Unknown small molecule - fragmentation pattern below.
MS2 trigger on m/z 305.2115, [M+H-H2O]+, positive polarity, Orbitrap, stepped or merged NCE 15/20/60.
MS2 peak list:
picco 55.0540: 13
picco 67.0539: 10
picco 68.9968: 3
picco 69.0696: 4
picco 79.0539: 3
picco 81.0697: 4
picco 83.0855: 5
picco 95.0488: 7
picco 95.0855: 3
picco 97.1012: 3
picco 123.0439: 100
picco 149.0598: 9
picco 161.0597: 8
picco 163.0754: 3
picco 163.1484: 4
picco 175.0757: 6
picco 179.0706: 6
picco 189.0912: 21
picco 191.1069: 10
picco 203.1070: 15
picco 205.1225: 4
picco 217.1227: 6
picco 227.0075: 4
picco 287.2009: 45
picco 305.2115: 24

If [M+H-H2O]+ is correct, the neutral compound is 305.2115 + 17.0033 = 322.2148 Da.
Of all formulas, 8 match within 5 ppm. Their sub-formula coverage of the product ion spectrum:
C12H30N6O2S -1.0 ppm, 32%
C19H30O4 +1.2 ppm, 95%
C14H31ClN4O2 +3.8 ppm, 28%
C13H31N4O3P +4.4 ppm, 18%
On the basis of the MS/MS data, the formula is C19H30O4 (+1.2 ppm; 5 rings and double bonds).
Breaking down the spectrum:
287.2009 C19H27O2+, loss of water (H2O)
203.1070 C13H15O2+, loss of C6H14O
191.1069 C12H15O2+, loss of C7H14O
189.0912 C12H13O2+, loss of C7H16O
161.0597 C10H9O2+, loss of C9H20O
149.0598 C9H9O2+, loss of C10H20O
123.0439 C7H7O2+, loss of C12H22O
67.0539 C5H7+, loss of C14H22O3
55.0540 C4H7+, loss of C15H22O3
Compound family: Fatty alcohols
Verdict: C(CCCCCCCCC(C)O)C(=O)Cc1cc(O)cc(O)c1 (formula C19H30O4).
